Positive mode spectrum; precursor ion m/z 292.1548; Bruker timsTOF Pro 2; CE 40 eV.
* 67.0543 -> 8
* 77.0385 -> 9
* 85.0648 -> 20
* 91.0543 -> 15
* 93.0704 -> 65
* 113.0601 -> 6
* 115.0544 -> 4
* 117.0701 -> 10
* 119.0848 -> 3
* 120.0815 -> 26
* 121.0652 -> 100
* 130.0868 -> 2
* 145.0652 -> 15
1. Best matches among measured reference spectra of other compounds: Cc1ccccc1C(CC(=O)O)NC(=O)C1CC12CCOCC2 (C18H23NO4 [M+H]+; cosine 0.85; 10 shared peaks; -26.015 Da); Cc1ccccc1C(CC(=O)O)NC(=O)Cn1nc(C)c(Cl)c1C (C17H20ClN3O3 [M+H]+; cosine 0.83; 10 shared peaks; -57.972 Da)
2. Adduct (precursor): [M+H]+
3. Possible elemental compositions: C16H21NO4 (+1.6 ppm), C9H18FN7O3 (+6.9 ppm), C7H20F3N7S (+7.6 ppm); 18 CHNOPSFCl formulas within 10 ppm
4. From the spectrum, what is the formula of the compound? C16H21NO4
5. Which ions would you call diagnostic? 91.0543 = benzyl/tropylium; 77.0385 = phenyl
6. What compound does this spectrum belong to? 3-(2-methylphenyl)-3-[(oxan-4-yl)formamido]propanoic acid
7. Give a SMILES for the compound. O1CCC(C(=O)NC(CC(=O)O)c2ccccc2C)CC1
